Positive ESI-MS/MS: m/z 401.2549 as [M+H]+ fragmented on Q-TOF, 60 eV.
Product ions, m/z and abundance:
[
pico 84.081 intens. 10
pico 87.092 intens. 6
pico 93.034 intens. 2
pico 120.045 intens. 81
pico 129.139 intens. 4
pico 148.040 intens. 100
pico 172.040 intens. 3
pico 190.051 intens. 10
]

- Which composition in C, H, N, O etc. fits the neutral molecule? C22H32N4O3
- What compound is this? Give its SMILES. CC(C)N1CCN(C2CCN(C(=O)CC3Oc4ccccc4NC3=O)CC2)CC1
